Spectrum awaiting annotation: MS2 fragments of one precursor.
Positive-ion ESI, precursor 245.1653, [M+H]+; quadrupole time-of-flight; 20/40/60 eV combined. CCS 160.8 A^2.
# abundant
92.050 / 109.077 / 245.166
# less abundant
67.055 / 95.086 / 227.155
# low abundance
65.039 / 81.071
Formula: C15H20N2O
Smiles: C1(CC(=O)Nc2ncccc2C)CC2CCC1C2
